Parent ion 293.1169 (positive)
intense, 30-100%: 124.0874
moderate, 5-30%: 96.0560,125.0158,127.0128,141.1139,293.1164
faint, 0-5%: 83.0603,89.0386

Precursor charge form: [M+H]+. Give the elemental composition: C14H17ClN4O. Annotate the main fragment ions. 141.1139 C6H13N4+; 125.0158 C7H6Cl+; 124.0874 C6H10N3+; 96.0560 C4H6N3+. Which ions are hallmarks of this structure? 125.0158 = chlorobenzyl. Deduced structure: CCC(NC(=O)Cc1cccc(Cl)c1)c1nc(C)n[nH]1. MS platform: Bruker timsTOF Pro 2. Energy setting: 20/40/60 eV combined. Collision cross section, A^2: 170.6.
